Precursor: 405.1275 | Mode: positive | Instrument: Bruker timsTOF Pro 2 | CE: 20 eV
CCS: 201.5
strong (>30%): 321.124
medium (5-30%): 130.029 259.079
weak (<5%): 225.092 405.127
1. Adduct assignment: [M+H]+
2. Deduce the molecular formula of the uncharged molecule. C23H20N2O3S
3. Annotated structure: COc1cc2c(cc1OC)C(c1cccs1)N(C(=O)c1ccc(C#N)cc1)CC2
